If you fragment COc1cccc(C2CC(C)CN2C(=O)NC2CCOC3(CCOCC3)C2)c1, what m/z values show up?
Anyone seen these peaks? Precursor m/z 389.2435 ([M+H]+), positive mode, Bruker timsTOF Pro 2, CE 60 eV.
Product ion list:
Mz:121.065 height:100 id:C8H9O+; Mz:175.112 height:64 id:C12H15O+; Mz:160.089 height:45 id:C11H12O+; Mz:91.055 height:43 id:C7H7+; Mz:135.045 height:37 id:C8H7O2+; Mz:146.073 height:27 id:C10H10O+; Mz:147.081 height:19 id:C10H11O+; Mz:145.065 height:17 id:C10H9O+; Mz:77.039 height:15 id:C6H5+; Mz:133.065 height:15 id:C9H9O+; Mz:158.073 height:14 id:C11H10O+; Mz:105.070 height:13 id:C8H9+; Mz:128.062 height:11 id:C10H8+; Mz:79.055 height:10 id:C6H7+; Mz:173.096 height:9 id:C12H13O+; Mz:107.050 height:9 id:C7H7O+; Mz:81.071 height:9 id:C6H9+; Mz:190.123 height:8 id:C12H16NO+; Mz:143.086 height:8 id:C11H11+; Mz:159.080 height:7 id:C11H11O+
